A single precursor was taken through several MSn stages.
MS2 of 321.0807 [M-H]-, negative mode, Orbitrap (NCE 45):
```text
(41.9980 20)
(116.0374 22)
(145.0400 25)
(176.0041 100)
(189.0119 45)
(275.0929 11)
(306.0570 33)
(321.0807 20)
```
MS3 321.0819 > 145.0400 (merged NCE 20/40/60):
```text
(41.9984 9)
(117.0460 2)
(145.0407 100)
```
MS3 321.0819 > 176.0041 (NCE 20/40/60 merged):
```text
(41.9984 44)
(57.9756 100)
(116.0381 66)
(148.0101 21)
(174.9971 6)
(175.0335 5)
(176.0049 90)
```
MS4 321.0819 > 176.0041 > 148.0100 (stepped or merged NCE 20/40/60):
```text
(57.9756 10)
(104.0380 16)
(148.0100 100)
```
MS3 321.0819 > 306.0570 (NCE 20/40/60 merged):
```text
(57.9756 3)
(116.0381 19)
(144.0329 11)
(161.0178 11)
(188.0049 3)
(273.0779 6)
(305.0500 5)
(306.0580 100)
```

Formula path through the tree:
C17H13N4OS- -(C9H8N2S)-> C8H5N2O-
C17H13N4OS- -(C9H9N2)-> C8H4N2OS- -(CO)-> C7H4N2S-
C17H13N4OS- -(CH3)-> C16H10N4OS-
{"formula": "C17H14N4OS", "smiles": "Cn1c(CSc2nc(=O)c3ccccc3[nH]2)nc2ccccc21"}
